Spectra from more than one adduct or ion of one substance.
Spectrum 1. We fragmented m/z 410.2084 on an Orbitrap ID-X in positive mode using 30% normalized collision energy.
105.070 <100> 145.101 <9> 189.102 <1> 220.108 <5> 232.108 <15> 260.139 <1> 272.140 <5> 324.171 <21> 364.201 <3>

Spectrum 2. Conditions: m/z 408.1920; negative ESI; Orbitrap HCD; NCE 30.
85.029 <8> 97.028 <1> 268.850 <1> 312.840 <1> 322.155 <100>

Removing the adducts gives 409.2011 from 410.2084 as [M+H]+, 409.1993 from 408.1920 as [M-H]-.
1. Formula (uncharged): C23H27N3O4
2. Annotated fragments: from the [M-H]- precursor, 322.155 C19H20N3O2-; 85.029 C4H5O2-
3. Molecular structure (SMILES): Cc1ccc(Cn2nc(CCCc3ccc(OC(C)(C)C(=O)O)cc3)[nH]c2=O)cc1
